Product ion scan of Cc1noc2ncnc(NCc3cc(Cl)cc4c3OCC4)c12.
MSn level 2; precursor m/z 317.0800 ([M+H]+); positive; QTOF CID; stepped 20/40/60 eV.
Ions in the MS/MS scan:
TALL, >30% at m/z 139.0313, 167.0265.
MEDIUM, 5-30% at m/z 77.0392, 103.0550, 132.0569, 317.0806.
SHORT, <5% at m/z 163.0623.
